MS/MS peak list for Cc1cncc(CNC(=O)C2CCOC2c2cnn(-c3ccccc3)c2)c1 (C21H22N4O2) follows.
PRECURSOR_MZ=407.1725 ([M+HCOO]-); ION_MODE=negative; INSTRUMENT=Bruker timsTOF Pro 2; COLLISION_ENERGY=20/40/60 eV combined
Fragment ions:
<peaks>
92.050(5)
183.093(57)
195.093(12)
213.104(61)
361.167(100)
</peaks>
